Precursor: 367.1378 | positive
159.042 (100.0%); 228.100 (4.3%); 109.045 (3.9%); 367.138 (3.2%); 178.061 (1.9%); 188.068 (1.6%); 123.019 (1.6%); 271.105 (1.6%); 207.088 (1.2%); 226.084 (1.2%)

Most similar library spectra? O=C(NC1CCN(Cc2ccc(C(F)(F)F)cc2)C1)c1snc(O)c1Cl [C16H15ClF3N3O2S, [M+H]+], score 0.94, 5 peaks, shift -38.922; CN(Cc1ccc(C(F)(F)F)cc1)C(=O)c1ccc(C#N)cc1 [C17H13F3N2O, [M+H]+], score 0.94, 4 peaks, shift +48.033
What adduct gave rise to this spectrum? [M+H]+
Formula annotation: C17H17F3N4O2
Note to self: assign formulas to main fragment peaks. 228.100 C12H13F3N+; 159.042 C8H6F3+; 109.045 C7H6F+
Compound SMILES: O=C(NC1CCN(Cc2ccc(C(F)(F)F)cc2)C1)c1ccc(=O)[nH]n1
Which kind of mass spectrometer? Bruker timsTOF Pro 2
Energy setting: 40 eV
Collision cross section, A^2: 188.8
